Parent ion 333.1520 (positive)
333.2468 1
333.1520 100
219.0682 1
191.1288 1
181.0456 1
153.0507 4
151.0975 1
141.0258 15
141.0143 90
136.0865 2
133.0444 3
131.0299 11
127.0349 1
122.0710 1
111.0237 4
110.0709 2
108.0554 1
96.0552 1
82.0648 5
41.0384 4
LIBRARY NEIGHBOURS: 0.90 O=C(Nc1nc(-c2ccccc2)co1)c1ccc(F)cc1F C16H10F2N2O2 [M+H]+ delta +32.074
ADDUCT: [M+H]+
FORMULA: C17H18F2N4O
FRAGMENTS: 141.0143 C7H3F2O+; 82.0648 C5H8N+; 41.0384 C3H5+
GROUPS: amide, benzene ring, piperidine, aryl fluoride
SMILES: O=C(c1cc(F)cc(F)c1)N1CCC(c2nncn2C2CC2)CC1
NAME: 4-(4-cyclopropyl-4H-1,2,4-triazol-3-yl)-1-(3,5-difluorobenzoyl)piperidine
INSTRUMENT: Orbitrap ID-X
COLLISION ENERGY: stepped or merged NCE 15/20/45/60
